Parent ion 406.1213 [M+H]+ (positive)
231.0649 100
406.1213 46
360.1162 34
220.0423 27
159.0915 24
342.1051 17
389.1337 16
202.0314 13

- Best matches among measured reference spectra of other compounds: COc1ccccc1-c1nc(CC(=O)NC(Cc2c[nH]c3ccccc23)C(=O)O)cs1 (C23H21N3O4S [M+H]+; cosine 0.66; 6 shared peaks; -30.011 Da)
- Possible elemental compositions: C14H23N5O5S2 (-0.1 ppm), C22H19N3O3S (-1.7 ppm), C16H18F3N3O6 (-1.8 ppm), C24H20ClNO3 (+2.1 ppm), C13H26F2N3O3PS2 (+4.7 ppm); 86 CHNOPSFCl formulas within 5 ppm
- Which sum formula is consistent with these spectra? C22H19N3O3S
- Label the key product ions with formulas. 360.1162 C21H18N3OS+; 342.1051 C21H16N3S+; 202.0314 C11H8NOS+; 159.0915 C10H11N2+
- What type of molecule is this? Organic acids and derivatives > Carboxylic acids and derivatives
- Please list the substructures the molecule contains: carboxylic acid, amide, benzene ring, indole, thiazole
- Structure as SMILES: O=C(Cc1csc(-c2ccccc2)n1)NC(Cc1c[nH]c2ccccc12)C(=O)O
- Exam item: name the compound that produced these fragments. (2R)-3-(1H-indol-3-yl)-2-[2-(2-phenyl-1,3-thiazol-4-yl)acetamido]propanoic acid
- MS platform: Orbitrap ID-X
- Collision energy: NCE 20
